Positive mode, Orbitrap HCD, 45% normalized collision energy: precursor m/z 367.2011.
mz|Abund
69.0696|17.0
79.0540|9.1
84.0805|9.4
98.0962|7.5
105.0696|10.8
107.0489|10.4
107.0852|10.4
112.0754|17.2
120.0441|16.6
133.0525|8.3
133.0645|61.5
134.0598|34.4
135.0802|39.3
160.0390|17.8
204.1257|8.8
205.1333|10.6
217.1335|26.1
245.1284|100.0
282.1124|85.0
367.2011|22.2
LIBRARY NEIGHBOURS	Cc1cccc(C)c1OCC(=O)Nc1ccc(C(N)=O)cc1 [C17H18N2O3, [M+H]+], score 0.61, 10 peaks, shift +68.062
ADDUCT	[M+H]+
NEUTRAL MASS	366.1943
FORMULA	C22H26N2O3
SMILES	CCc1cccc(OCC(=O)Nc2cccc(C(=O)N3CCCCC3)c2)c1
NAME	2-(3-ethylphenoxy)-N-[3-(1-piperidinylcarbonyl)phenyl]acetamide
